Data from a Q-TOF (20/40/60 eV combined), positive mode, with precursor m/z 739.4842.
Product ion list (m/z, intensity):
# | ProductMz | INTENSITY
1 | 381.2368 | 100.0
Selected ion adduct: [2M+Na]+. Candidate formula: C19H30N6O.
